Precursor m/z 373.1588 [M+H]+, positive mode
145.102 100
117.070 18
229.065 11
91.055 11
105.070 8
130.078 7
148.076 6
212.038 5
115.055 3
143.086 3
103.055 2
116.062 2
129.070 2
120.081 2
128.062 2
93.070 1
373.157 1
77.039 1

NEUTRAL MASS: 372.1508
FORMULA: C20H24N2O3S
FRAGMENTS: 212.038 C9H10NO3S+; 148.076 C9H10NO+; 145.102 C11H13+; 130.078 C10H10+; 117.070 C9H9+; 115.055 C9H7+; 105.070 C8H9+; 91.055 C7H7+
SMILES: Cc1cc(S(N)(=O)=O)cc(C(=O)NC2CC(C)(C)c3ccccc32)c1C
INSTRUMENT: Bruker timsTOF Pro 2
COLLISION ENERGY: 20/40/60 eV combined
CCS: 196.9
